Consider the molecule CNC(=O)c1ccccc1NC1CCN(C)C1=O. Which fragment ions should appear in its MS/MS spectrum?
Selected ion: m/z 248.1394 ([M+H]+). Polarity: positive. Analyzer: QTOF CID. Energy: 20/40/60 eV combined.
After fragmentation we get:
77.0394 167 C6H5+
91.0548 38
96.0450 999 C5H6NO+
103.0548 76 C8H7+
117.0575 25 C8H7N+
118.0657 92 C8H8N+
130.0657 452 C9H8N+
146.0608 157 C9H8NO+
154.0656 22 C11H8N+
158.0608 64 C10H8NO+
171.0924 53 C11H11N2+
189.1026 812 C11H13N2O+
191.1184 26 C11H15N2O+
199.0872 205 C12H11N2O+
217.0977 847 C12H13N2O2+
248.1403 41 C13H18N3O2+
Collision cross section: 153.9
